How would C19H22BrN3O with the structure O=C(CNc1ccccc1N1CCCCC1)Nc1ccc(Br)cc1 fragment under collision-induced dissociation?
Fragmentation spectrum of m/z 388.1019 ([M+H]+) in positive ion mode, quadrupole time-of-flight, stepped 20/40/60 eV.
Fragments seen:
mz = 106.066 | rel_int = 4 | assignment = C7H8N+; mz = 108.068 | rel_int = 3 | assignment = C6H8N2+
mz = 118.053 | rel_int = 9 | assignment = C7H6N2+; mz = 119.061 | rel_int = 27 | assignment = C7H7N2+
mz = 120.068 | rel_int = 11 | assignment = C7H8N2+; mz = 130.066 | rel_int = 6 | assignment = C9H8N+
mz = 131.062 | rel_int = 5 | assignment = C8H7N2+; mz = 132.070 | rel_int = 7 | assignment = C8H8N2+
mz = 133.077 | rel_int = 14 | assignment = C8H9N2+; mz = 145.077 | rel_int = 11 | assignment = C9H9N2+
mz = 146.084 | rel_int = 13 | assignment = C9H10N2+; mz = 147.092 | rel_int = 7 | assignment = C9H11N2+
mz = 161.110 | rel_int = 5 | assignment = C10H13N2+; mz = 173.108 | rel_int = 53 | assignment = C11H13N2+
mz = 175.122 | rel_int = 8 | assignment = C11H15N2+; mz = 176.131 | rel_int = 9 | assignment = C11H16N2+
mz = 187.124 | rel_int = 3 | assignment = C12H15N2+; mz = 189.139 | rel_int = 100 | assignment = C12H17N2+
mz = 388.102 | rel_int = 65 | assignment = C19H23BrN3O+
